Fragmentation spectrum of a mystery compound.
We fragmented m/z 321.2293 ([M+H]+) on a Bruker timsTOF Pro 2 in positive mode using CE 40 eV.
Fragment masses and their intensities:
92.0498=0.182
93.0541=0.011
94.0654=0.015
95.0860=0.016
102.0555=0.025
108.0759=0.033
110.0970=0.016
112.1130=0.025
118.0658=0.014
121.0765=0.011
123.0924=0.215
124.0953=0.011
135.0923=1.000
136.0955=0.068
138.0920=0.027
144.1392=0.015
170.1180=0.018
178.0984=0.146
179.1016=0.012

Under [M+H]+, neutral M equals 321.2293 - 1.0073 = 320.2220 Da.
How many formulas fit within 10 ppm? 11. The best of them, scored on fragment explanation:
C10H28N10S +0.3 ppm, 16%
C17H28N4O2 +2.5 ppm, 97%
C12H29ClN8 +5.2 ppm, 11%
C10H25FN10O +7.3 ppm, 25%
C12H26F2N8 -8.8 ppm, 17%
Preferred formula C17H28N4O2 -- +2.5 ppm, RDBE 6, strongest fragment support.
Interpreting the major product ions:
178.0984 C9H12N3O+, loss of C8H17NO
135.0923 C8H11N2+, loss of C9H18N2O2
123.0924 C7H11N2+, loss of C10H18N2O2
92.0498 C6H6N+, loss of C11H23N3O2
Structural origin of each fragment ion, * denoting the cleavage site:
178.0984 *C(=O)NCc1cccnc1N(C)C
135.0923 *Cc1cccnc1N(C)C
123.0924 *c1cccnc1N(C)C
92.0498 *Cc1cccnc1*
Formula C17H28N4O2 - structure COCC1CCCN(C(=O)NCc2cccnc2N(C)C)CC1.
